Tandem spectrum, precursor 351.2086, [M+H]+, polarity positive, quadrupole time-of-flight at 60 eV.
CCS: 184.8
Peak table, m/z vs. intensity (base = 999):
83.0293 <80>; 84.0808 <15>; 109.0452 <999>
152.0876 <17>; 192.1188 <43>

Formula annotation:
C19H27FN2O3
Report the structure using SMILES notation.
Fc1cccc(CN2CCCC(C(=O)NC3(CO)CCOCC3)C2)c1
